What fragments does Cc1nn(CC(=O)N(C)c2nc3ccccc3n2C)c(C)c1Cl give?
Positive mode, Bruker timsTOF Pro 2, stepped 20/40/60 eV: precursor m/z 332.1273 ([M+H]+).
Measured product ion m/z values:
strong (>30%): 143.0374 [C6H8ClN2+] 162.1031 [C9H12N3+] 174.1031 [C10H12N3+] 202.0980 [C11H12N3O+] 332.1281 [C16H19ClN5O+]
medium (5-30%): 147.0809 171.0323 [C7H8ClN2O+]
CCS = 175.7
